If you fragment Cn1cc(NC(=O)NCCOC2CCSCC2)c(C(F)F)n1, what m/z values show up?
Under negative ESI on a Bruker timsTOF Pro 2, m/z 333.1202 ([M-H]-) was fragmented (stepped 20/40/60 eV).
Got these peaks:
strong (>30%): 126.0475 [C5H5FN3-] 146.0540 [C5H6F2N3-] 215.0754 [C8H9F2N4O-] 333.1211 [C13H19F2N4O2S-]
medium (5-30%): 89.0065 [C3H5OS-] 117.0379 [C5H9OS-] 157.0085 172.0327 [C6H4F2N3O-]
weak (<5%): 171.0470 [C8H11O2S-]
CCS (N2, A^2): 177.4
